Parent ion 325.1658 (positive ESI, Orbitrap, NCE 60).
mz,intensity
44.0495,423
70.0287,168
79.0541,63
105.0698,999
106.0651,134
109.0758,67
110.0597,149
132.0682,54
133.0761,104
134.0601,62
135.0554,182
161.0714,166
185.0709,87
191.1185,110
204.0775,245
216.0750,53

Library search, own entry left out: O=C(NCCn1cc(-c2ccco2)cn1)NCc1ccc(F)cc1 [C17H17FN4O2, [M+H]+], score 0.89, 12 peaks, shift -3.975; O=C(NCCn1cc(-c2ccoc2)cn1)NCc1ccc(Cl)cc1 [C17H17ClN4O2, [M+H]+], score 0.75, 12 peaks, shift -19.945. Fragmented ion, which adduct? [M+H]+. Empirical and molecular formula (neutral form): C18H20N4O2. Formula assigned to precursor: C18H21N4O2+. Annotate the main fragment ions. 204.0775 C10H10N3O2+, 191.1185 C11H15N2O+, 161.0714 C9H9N2O+, 135.0554 C7H7N2O+, 133.0761 C8H9N2+, 105.0698 C8H9+, 70.0287 C3H4NO+, 44.0495 C2H6N+. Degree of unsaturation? 11. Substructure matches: urea; benzene ring; furan; pyrazole. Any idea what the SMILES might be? O=C(NCCc1ccccc1)NCCn1cc(-c2ccco2)cn1.
